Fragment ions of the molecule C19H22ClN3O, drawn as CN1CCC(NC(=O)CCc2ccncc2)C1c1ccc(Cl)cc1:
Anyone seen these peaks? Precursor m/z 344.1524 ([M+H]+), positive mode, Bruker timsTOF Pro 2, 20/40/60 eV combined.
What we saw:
101.0704:12 106.0654:71 134.0605:10 159.1034:11 194.0737:37 301.1122:11 344.1531:100
